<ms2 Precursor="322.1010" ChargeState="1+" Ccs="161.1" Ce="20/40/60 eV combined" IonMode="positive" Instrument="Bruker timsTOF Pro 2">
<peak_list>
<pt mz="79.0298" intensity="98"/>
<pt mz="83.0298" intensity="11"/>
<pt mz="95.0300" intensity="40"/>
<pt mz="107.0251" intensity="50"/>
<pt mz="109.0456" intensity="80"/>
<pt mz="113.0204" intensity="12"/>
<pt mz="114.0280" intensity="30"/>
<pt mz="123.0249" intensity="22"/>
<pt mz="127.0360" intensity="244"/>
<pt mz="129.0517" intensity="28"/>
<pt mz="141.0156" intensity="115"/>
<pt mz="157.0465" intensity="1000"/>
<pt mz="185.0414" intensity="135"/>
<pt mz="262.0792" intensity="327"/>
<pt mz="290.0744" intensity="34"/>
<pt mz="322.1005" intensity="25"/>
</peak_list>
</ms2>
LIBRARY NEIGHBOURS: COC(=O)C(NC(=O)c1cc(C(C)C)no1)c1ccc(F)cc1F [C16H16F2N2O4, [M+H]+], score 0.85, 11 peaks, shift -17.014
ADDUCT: [M+H]+
FORMULA: C15H13F2N3O3
PRECURSOR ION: C15H14F2N3O3+
FRAGMENTS: 262.0792 C13H10F2N3O+; 157.0465 C8H7F2O+; 127.0360 C7H5F2+
SMILES: N(C)(C(=O)c1cnccn1)C(C(=O)OC)c1cc(F)ccc1F
